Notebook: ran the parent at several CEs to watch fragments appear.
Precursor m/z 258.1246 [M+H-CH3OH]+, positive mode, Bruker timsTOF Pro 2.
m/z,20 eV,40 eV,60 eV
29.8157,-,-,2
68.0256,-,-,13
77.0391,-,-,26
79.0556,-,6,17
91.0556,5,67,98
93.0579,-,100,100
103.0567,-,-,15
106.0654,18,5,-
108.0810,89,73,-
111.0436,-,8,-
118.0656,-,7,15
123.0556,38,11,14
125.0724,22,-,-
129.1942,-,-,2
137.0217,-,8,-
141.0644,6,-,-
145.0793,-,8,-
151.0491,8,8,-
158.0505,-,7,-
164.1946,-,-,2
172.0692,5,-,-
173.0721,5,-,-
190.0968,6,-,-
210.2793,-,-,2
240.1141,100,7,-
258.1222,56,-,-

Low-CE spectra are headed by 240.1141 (C14H14N3O+); high-CE spectra are headed by 93.0579 (C6H7N+).
Key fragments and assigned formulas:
240.1141 C14H14N3O+; 125.0724 C6H9N2O+; 123.0556 C6H7N2O+; 118.0656 C8H8N+; 108.0810 C7H10N+; 106.0654 C7H8N+; 93.0579 C6H7N+; 91.0556 C7H7+
MolecularFormula:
C15H19N3O3
Elucidated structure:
c1(CC(=O)Nc2ccc(C)cc2)noc(C(C)(C)OC)n1
